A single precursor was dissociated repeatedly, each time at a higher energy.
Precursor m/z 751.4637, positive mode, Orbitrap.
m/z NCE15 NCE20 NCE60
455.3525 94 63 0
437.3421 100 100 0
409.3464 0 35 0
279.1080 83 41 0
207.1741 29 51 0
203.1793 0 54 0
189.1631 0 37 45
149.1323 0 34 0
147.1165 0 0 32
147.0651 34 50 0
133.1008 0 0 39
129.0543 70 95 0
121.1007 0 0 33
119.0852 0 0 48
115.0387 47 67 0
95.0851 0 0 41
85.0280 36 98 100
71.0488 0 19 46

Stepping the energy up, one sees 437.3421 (C30H45O2+) lose its lead to 85.0280 (C4H5O2+).
{"adduct": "[M+H]+", "fragments": "455.3525 C30H47O3+; 437.3421 C30H45O2+; 409.3464 C29H45O+; 279.1080 C11H19O8+; 207.1741 C14H23O+; 203.1793 C15H23+; 189.1631 C14H21+; 149.1323 C11H17+", "formula": "C41H66O12", "np_class": "Terpenoids > Triterpenoids > Oleanane triterpenoids", "name": "alpha-Hederin", "smiles": "CC1OC(OC2C(OC3CCC4(C)C(CCC5(C)C4CC=C4C6CC(C)(C)CCC6(C(=O)O)CCC45C)C3(C)CO)OCC(O)C2O)C(O)C(O)C1O", "reported_from": "Hedera helix, Kalopanax septemlobus, Hedera taurica, Acer pictum and 23 more"}
